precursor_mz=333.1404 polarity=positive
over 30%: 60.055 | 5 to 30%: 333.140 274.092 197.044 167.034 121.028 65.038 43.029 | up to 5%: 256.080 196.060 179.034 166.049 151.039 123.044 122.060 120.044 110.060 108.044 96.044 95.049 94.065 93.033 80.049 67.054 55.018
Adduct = [M+H]+
Formula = C12H20N4O7
Precursor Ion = C12H21N4O7+
Fragments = 274.092 C11H16NO7+, 197.044 C9H9O5+, 179.034 C9H7O4+, 167.034 C8H7O4+, 96.044 C5H6NO+, 60.055 CH6N3+, 43.029 CH3N2+
Class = Carboxylic acids and derivatives / Carboxylic acid derivatives
Smiles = CC(=O)NC1C(N=C(N)N)C=C(C(=O)O)OC1C(O)C(O)CO
Name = Zanamivir
Instrument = Orbitrap ID-X, MSn scans merged into one pseudo-MS2
Collision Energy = stepped or merged NCE 20/30/40/60
